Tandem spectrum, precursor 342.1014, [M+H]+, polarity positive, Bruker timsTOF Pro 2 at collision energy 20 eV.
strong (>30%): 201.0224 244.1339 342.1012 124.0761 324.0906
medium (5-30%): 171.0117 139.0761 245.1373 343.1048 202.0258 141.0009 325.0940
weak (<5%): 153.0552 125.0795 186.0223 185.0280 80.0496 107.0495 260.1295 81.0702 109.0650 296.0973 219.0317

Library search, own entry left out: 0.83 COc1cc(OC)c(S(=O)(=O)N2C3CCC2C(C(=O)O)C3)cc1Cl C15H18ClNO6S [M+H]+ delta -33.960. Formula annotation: C15H19NO6S. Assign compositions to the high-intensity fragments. 324.0906 C15H18NO5S+, 201.0224 C8H9O4S+, 171.0117 C7H7O3S+, 139.0761 C8H11O2+, 124.0761 C7H10NO+. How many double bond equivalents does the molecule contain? 7. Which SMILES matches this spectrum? O=S(=O)(c1c(OC)cccc1OC)N1C2CCC1C(C(=O)O)C2. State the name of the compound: 7-(2,6-dimethoxybenzenesulfonyl)-7-azabicyclo[2.2.1]heptane-2-carboxylic acid.
